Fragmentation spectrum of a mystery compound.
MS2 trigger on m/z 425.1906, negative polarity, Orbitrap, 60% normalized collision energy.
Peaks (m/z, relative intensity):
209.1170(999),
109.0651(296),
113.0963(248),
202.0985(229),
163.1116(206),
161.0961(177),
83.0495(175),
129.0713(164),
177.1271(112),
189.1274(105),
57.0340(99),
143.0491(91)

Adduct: [M+Cl]-
Precursor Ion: C20H32ClF2O5-
Fragments: 209.1170 C12H17O3-; 202.0985 C13H14O2-; 163.1116 C11H15O-; 113.0963 C7H13O-; 109.0651 C7H9O-
Formula: C20H32F2O5
Class: Lipids and lipid-like molecules > Fatty Acyls > Eicosanoids
Name: Prostan-1-oic acid, 16,16-difluoro-11-hydroxy-9,15-dioxo-, (11alpha)-
Smiles: C(CCCC1C(=O)CC(O)C1CCC(=O)C(F)(F)CCCC)CCC(=O)O
